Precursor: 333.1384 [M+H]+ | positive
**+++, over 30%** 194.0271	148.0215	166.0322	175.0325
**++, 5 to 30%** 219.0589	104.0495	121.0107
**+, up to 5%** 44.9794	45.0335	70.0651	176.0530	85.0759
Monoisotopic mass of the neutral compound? 332.1307
Candidate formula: C16H20N4O2S
Annotated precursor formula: C16H21N4O2S+
Assign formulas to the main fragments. 219.0589 C11H11N2OS+, 175.0325 C9H7N2S+, 148.0215 C8H6NS+
Connectivity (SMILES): CCNC(=O)N1CCN(C(=O)c2nsc3ccc(C)cc23)CC1
Which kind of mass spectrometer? Orbitrap ID-X
Collision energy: NCE 60%
